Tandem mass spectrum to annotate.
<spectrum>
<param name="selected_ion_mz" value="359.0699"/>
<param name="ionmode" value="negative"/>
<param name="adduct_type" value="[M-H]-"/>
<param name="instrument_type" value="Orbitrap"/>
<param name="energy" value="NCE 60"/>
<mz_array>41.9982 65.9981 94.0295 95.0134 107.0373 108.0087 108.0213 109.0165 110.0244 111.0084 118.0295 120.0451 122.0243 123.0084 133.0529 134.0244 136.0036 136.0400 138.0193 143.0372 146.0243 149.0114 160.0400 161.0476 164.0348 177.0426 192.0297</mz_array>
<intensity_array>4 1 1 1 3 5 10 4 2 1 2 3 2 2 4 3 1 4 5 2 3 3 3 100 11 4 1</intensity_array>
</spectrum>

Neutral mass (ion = [M-H]-): 359.0699 + 1.0073 = 360.0772 Da.
formula_candidates=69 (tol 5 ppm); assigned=C17H16N2O5S; error=-2.3 ppm; rdbe=11
Observed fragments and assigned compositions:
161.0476 C9H7NO2-, loss of C8H8NO3S
136.0400 C7H6NO2-, loss of C10H9NO3S
133.0529 C8H7NO-, loss of C9H8NO4S
41.9982 CNO-, loss of C16H15NO4S; cyanate
Fragmentation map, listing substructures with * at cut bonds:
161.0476 *c1ccc2c(c1)NC(=O)C(C)O2
133.0529 *N1CCOc2ccccc21
Output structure CC1Oc2ccc(S(=O)(=O)N3CCOc4ccccc43)cc2NC1=O, formula C17H16N2O5S.
